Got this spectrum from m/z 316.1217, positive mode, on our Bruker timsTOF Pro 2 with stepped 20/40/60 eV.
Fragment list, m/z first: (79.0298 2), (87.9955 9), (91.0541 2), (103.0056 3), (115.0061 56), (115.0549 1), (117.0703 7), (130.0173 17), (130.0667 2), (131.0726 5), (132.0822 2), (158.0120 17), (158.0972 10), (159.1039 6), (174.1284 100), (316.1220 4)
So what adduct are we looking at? [M+H]+. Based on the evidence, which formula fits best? C17H18ClN3O. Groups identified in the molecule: amide; benzene ring; pyrimidine; aryl chloride. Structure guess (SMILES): CC(C)c1ccc2c(c1)C(NC(=O)c1ncncc1Cl)CC2.
